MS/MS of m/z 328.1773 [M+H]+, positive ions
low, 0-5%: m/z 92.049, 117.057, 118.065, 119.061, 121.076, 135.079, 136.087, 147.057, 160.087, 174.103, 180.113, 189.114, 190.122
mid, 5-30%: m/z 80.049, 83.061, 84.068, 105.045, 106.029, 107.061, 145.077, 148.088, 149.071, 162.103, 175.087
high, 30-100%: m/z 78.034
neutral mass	327.1695
candidate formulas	C17H21N5O2 (+1.5 ppm), C13H26FNO7 (+2.1 ppm), C12H21F4N5O (+5.5 ppm), C13H27ClFN3O3 (-7.6 ppm); 30 CHNOPSFCl formulas within 10 ppm
formula	C17H21N5O2
fragments	149.071 C8H9N2O+; 148.088 C8H10N3+; 145.077 C9H9N2+; 107.061 C6H7N2+; 106.029 C6H4NO+; 105.045 C6H5N2+; 83.061 C4H7N2+; 78.034 C5H4N+
smiles	COCc1nc(C)cc(N2CCN(C(=O)c3ccccn3)CC2)n1
instrument	Bruker timsTOF Pro 2
collision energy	60 eV
ccs	183.5
